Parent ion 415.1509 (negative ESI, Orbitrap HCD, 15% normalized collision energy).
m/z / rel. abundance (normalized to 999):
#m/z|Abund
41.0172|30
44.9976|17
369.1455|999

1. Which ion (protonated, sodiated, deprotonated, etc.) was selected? [M+HCOO]-
2. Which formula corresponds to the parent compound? C20H22N2O5
3. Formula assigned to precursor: C21H23N2O7-
4. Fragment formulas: 369.1455 C20H21N2O5-
5. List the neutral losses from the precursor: CH2O2 (formic acid from the adduct) to 369.1455
6. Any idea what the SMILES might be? COc1cc(OC)cc(C(=O)Nc2ccc(N3CCCC3=O)c(OC)c2)c1
